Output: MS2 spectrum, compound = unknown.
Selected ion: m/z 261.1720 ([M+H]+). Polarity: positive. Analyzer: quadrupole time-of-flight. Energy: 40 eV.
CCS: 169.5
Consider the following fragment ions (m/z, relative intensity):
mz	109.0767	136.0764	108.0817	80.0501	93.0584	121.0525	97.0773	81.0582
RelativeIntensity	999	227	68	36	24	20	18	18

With [M+H]+ as the ion type, we get M = 261.1720 - 1.0073 = 260.1647.
There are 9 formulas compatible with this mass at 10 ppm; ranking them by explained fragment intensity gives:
C11H21FN4O2 -0.5 ppm, 100%
C14H20N4O +3.9 ppm, 100%
C12H25N2O2P -2.5 ppm, 84%
Parsimony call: C14H20N4O (+3.9 ppm, RDBE 7) beats C11H21FN4O2, which covers the fragments equally but needs more heteroatom kinds.
Subformula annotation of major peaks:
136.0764 C8H10NO+, loss of C6H11N3
109.0767 C6H9N2+, loss of C8H12N2O
108.0817 C7H10N+, loss of C7H11N3O
80.0501 C5H6N+, loss of C9H15N3O
Fragment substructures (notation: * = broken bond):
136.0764 *C(=O)c1cc[nH]c1C(C)C
109.0767 *Cc1cnn(C)c1C
108.0817 *c1cc[nH]c1C(C)C
Output: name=N-[(1,5-dimethyl-1H-pyrazol-4-yl)methyl]-2-(propan-2-yl)-1H-pyrrole-3-carboxamide; formula=C14H20N4O; smiles=Cc1c(CNC(=O)c2cc[nH]c2C(C)C)cnn1C
